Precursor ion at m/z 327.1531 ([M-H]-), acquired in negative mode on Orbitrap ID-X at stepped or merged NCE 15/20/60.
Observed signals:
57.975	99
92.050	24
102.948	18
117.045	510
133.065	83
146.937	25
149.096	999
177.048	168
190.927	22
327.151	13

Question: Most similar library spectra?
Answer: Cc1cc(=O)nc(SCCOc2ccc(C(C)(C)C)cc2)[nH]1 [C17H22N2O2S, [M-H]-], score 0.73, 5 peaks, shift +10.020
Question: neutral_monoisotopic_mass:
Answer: 328.1609
Question: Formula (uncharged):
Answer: C19H24N2OS
Question: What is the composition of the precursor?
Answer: C19H23N2OS-
Question: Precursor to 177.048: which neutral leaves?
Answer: C10H14O
Question: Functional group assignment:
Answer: aniline nitrogen; benzene ring
Question: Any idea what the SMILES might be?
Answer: c1cc(C(C)(C)C)ccc1OCCNC(=S)Nc1ccccc1
